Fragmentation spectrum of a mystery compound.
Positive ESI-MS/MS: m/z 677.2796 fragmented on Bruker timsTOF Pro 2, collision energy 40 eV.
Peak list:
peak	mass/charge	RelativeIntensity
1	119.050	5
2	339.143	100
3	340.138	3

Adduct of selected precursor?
[2M+H]+
Suggest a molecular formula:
C16H17F3N4O
In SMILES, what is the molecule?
Cc1cccc(C(=O)NCc2nnc3n2CCC(C(F)(F)F)C3)c1
